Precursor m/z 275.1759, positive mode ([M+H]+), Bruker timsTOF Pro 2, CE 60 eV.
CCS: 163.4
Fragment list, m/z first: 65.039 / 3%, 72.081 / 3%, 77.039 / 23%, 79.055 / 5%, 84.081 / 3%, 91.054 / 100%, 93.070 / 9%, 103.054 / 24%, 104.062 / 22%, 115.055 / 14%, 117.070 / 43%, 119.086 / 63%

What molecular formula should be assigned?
C16H22N2O2
Elemental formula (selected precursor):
C16H23N2O2+
Determine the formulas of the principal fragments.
119.086 C9H11+; 117.070 C9H9+; 115.055 C9H7+; 104.062 C8H8+; 103.054 C8H7+; 93.070 C7H9+; 91.054 C7H7+; 77.039 C6H5+
double_bond_equivalents:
7
Structure, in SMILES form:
Cc1ccccc1C(C)C(=O)N1CC(=O)NCC1(C)C
Best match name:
5,5-dimethyl-4-[2-(2-methylphenyl)propanoyl]piperazin-2-one
